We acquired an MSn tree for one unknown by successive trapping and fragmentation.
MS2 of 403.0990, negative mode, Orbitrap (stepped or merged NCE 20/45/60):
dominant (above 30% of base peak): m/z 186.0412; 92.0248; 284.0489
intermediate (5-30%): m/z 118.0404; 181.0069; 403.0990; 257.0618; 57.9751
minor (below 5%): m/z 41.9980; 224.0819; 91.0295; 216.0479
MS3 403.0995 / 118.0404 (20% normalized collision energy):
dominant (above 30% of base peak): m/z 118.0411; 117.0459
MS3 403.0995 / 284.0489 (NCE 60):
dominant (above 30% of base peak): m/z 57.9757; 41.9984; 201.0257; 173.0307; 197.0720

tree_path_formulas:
C20H15N6O2S-, minus C14H11N3O2S gives C6H4N3-
C20H15N6O2S-, minus C6H5N3 gives C14H10N3O2S-
Q: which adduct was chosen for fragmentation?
[M-H]-
Formula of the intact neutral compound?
C20H16N6O2S
SMILES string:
Cc1sc(NC(=O)c2nccn3ccnc23)nc1-c1ccc2c(c1)CCC(=O)N2
